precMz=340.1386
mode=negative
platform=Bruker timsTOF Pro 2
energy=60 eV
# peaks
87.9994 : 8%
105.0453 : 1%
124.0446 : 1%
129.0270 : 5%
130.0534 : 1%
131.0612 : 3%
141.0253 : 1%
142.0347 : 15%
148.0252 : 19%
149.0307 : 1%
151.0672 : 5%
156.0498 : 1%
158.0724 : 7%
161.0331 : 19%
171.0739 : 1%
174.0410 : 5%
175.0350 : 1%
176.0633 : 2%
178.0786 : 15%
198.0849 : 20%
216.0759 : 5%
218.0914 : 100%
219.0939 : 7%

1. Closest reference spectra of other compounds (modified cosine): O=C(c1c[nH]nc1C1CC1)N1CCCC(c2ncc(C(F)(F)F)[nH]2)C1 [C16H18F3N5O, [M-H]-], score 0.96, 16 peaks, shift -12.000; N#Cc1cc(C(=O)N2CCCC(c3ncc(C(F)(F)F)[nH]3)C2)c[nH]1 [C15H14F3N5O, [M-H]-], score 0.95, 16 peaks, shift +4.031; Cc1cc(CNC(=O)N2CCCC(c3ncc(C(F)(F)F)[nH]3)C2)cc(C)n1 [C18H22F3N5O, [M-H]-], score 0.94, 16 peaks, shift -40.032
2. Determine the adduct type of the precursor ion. [M-H]-
3. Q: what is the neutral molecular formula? C15H18F3N5O
4. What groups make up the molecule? amide, piperidine, imidazole, pyrazole, trifluoromethyl
5. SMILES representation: Cn1nccc1CC(=O)N1CCCC(c2ncc(C(F)(F)F)[nH]2)C1
